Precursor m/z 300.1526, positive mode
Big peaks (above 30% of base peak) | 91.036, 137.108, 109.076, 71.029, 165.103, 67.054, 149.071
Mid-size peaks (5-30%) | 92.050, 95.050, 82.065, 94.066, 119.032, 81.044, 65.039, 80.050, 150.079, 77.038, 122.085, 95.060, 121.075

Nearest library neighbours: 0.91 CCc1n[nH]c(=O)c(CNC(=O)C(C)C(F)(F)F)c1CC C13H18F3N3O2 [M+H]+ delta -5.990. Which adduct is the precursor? [M+H]+. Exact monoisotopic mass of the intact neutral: 299.1445. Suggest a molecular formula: C14H19F2N3O2. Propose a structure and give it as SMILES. CCc1n[nH]c(=O)c(CNC(=O)C2CC2C(F)F)c1CC. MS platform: Bruker timsTOF Pro 2. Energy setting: 60 eV. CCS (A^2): 169.9.
